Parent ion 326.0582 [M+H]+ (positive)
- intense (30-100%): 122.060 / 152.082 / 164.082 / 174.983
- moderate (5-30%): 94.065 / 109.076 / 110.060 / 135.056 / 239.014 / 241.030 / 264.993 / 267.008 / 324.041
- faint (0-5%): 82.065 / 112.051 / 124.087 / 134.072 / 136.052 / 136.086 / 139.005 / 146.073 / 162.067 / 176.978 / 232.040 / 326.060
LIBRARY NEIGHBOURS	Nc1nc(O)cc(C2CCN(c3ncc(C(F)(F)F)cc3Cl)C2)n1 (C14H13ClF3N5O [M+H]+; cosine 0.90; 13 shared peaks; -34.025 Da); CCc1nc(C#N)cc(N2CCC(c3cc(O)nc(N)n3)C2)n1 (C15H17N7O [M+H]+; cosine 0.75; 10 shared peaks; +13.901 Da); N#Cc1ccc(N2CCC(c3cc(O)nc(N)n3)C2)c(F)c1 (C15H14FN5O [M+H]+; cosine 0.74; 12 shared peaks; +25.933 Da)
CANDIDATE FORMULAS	C16H14ClF2NS (+1.8 ppm), C13H15ClF3NOS (-1.8 ppm), C13H13Cl2N5O (+3.7 ppm), C12H14ClF2NO5 (-5.9 ppm), C13H9F6NO2 (-8.7 ppm); 85 CHNOPSFCl formulas within 10 ppm
FORMULA	C13H13Cl2N5O
SMILES	Nc1nc(O)cc(C2CCN(c3ncc(Cl)cc3Cl)C2)n1
INSTRUMENT	Bruker timsTOF Pro 2
COLLISION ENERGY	40 eV
CCS	168.8
